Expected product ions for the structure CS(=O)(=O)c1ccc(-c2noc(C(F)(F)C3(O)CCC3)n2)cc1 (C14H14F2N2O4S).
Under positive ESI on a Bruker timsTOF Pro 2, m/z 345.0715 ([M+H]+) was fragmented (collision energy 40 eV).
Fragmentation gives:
mz:83.029 ab:22 C5H4F+, mz:103.036 ab:28 C5H5F2+, mz:118.053 ab:32 C7H6N2+, mz:155.017 ab:21, mz:156.069 ab:100
mz:197.038 ab:26 C8H9N2O2S+, mz:199.067 ab:29 C12H8FN2+, mz:200.075 ab:36, mz:209.038 ab:22, mz:220.081 ab:14
mz:223.018 ab:64, mz:245.019 ab:15 C9H7F2N2O2S+
